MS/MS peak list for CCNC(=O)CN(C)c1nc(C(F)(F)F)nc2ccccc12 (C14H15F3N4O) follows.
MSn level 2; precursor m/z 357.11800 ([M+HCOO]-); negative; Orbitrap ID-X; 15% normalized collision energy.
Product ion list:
44.99770 (53), 240.07526 (15), 311.11148 (100)
